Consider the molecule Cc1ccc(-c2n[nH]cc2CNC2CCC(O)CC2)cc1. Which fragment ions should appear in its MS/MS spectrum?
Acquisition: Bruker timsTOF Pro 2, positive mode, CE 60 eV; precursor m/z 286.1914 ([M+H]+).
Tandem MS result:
**major, >30%** 91.054,115.054,117.070,127.055,130.065,143.073,144.081,154.065,155.061,171.092
**moderate, 5-30%** 103.054,156.068
Ion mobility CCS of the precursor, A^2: 169.5
